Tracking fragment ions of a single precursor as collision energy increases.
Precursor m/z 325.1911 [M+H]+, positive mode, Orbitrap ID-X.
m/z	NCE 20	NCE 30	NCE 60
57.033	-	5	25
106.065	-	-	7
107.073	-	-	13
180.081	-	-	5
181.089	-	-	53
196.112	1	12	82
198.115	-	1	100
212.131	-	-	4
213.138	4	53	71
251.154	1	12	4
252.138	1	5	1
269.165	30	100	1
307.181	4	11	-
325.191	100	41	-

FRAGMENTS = 307.181 C20H23N2O+; 269.165 C17H21N2O+; 251.154 C17H19N2+; 213.138 C14H17N2+; 196.112 C14H14N+; 107.073 C7H9N+; 57.033 C3H5O+
FORMULA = C20H24N2O2
SMILES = Cc1cc(-c2ccc(NC(=O)CC)c(C)c2)ccc1NC(=O)CC
